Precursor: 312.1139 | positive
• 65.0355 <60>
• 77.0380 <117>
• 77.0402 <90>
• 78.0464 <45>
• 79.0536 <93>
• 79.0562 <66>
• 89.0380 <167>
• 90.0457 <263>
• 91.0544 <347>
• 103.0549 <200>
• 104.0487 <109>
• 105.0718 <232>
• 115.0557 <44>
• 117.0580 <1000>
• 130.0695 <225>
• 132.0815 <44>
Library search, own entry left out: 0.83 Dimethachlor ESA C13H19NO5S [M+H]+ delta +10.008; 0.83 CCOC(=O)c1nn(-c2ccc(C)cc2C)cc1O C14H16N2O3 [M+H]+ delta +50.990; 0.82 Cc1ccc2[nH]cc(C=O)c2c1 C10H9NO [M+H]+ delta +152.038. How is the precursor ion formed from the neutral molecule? [M+H]+. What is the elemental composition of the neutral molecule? C17H14FN3O2. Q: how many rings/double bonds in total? 12. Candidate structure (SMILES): N#Cc1c(F)cccc1NCc1cccc(N2CCOC2=O)c1. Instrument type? Bruker timsTOF Pro 2. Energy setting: 60 eV. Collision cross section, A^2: 164.3.
